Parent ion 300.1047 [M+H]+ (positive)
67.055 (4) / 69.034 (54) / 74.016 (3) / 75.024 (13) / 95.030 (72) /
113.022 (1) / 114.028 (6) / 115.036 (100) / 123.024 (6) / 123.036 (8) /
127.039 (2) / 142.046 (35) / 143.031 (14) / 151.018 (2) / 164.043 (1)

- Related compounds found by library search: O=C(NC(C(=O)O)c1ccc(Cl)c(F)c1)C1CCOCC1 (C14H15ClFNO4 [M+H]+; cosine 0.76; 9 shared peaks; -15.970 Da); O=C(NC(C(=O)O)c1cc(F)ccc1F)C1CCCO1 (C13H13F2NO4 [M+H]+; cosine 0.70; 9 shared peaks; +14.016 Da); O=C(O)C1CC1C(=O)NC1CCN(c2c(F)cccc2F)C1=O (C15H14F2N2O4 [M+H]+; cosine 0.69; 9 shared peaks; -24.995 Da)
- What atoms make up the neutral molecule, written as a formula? C14H15F2NO4
- Fragmentation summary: 142.046 C7H6F2N+; 115.036 C6H5F2+; 69.034 C4H5O+
- Structure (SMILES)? C(NC(=O)CC1CCOC1)(C(=O)O)c1cc(F)ccc1F
- Instrument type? Bruker timsTOF Pro 2
- CE: 60 eV
- CCS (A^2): 166.1
